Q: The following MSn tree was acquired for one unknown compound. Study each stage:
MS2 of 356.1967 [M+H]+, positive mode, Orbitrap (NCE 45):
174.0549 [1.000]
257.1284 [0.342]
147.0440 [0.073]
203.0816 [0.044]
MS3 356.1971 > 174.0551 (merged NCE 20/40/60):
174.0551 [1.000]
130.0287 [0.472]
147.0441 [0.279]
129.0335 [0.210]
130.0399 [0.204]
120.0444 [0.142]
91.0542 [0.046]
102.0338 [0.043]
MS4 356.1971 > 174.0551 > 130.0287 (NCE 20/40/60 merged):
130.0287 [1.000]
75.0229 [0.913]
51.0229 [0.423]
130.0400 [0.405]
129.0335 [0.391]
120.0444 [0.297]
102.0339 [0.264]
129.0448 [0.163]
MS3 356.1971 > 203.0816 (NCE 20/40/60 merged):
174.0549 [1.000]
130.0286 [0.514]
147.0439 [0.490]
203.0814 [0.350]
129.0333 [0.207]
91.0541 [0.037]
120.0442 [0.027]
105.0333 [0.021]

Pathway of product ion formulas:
C20H26N3O3+ -(C10H18N2O)-> C10H8NO2+ -(C2H4O)-> C8H4NO+
C20H26N3O3+ -(C9H15NO)-> C11H11N2O2+
formula	C20H25N3O3
smiles	O=C1c2ccccc2C(=O)N1CCN1CCCC(N2CCCCC2=O)C1
